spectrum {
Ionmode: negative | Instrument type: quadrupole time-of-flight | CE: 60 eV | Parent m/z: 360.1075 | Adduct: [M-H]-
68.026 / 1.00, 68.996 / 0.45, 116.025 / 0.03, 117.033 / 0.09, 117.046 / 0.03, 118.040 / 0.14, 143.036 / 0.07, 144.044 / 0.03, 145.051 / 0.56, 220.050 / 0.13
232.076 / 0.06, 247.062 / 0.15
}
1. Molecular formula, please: C17H14F3N5O
2. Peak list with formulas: 145.051 C7H5N4-, 144.044 C9H6NO-, 143.036 C7H3N4-, 68.996 CF3-, 68.026 C2H2N3-
3. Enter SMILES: c1ncnn1-c1ccc(C(=O)NC(C)(c2ccccc2)C(F)(F)F)cn1
